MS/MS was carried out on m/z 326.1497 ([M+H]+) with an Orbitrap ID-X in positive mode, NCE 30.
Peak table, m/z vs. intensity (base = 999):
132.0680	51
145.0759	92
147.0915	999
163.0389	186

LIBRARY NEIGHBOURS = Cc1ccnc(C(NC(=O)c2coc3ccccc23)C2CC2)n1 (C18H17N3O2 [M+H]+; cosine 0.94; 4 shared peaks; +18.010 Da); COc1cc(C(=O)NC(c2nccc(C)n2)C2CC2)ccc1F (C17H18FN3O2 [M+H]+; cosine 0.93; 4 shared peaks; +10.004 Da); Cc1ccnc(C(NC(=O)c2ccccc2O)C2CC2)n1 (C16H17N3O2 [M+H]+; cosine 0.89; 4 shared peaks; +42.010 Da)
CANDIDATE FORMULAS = C16H21F2N3S (0.0 ppm), C10H20F5N3O3 (-0.2 ppm), C18H19N3O3 (-0.7 ppm), C15H23ClF3NO (+1.2 ppm); 19 CHNOPSFCl formulas within 5 ppm
FORMULA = C18H19N3O3
FRAGMENTS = 163.0389 C9H7O3+, 147.0915 C9H11N2+, 145.0759 C9H9N2+, 132.0680 C8H8N2+
SMILES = Cc1ccnc(C(NC(=O)c2ccc(CC(=O)O)cc2)C2CC2)n1
